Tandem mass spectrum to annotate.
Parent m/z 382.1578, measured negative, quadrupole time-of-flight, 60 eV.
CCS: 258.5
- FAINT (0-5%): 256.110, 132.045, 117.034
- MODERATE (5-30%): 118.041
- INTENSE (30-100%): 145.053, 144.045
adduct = [M+HCOO]-
formula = C17H21F2N3O2
smiles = COc1ccc2[nH]cc(CC(=O)NC3CCN(CC(F)F)C3)c2c1
name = N-[1-(2,2-difluoroethyl)pyrrolidin-3-yl]-2-(5-methoxy-1H-indol-3-yl)acetamide
